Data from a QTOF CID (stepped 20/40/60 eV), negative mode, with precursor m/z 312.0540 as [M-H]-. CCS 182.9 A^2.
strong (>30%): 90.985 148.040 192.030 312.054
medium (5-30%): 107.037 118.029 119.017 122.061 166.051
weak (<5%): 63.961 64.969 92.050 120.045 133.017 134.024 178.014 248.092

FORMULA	C13H15NO6S
SMILES	COc1cc(NC(=O)C2CCCS2(=O)=O)ccc1C(=O)O
NAME	4-(1,1-dioxo-1lambda6-thiolane-2-amido)-2-methoxybenzoic acid
